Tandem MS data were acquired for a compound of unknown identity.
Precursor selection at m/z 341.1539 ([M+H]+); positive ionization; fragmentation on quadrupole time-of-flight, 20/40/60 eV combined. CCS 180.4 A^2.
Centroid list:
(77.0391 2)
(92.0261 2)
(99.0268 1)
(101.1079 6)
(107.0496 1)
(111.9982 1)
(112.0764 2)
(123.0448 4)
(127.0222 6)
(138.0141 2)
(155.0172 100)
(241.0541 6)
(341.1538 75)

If [M+H]+ is correct, the neutral compound is 341.1539 - 1.0073 = 340.1466 Da.
For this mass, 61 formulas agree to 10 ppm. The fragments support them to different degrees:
C14H18F2N6O2 +2.0 ppm, 88%
C16H24N2O4S +2.8 ppm, 100%
C14H26F2N2OS2 +3.4 ppm, 17%
C17H17FN6O +5.4 ppm, 89%
C10H25N6O3PS +5.8 ppm, 100%
Tied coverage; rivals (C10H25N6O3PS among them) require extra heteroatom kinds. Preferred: C16H24N2O4S, +2.8 ppm, RDBE 6.
Fragment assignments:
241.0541 C11H13O4S+, loss of C5H12N2
155.0172 C7H7O2S+, loss of C9H18N2O2
127.0222 C6H7OS+, loss of C10H18N2O3
101.1079 C5H13N2+, loss of C11H12O4S
Structural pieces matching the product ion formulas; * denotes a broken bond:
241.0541 *C(=O)C(C)CS(=O)(=O)c1ccc(OC)cc1
155.0172 *CS(=O)(=O)c1ccc(*)cc1
101.1079 *N1CCNCC1C
Spectrum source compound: COc1ccc(S(=O)(=O)CC(C)C(=O)N2CCNCC2C)cc1, C16H24N2O4S.
